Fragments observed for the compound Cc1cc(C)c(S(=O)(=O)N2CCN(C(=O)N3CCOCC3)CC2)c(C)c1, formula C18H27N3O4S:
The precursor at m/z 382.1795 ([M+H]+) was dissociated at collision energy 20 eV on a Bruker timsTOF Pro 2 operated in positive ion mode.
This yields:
strong (>30%): 382.1795 [C18H28N3O4S+] 295.1113 [C14H19N2O3S+] 114.0552 [C5H8NO2+]
medium (5-30%): 297.1088 119.0857 [C9H11+]
weak (<5%): 262.0850 [C9H16N3O4S+] 183.0477 [C9H11O2S+] 70.0288 [C3H4NO+]
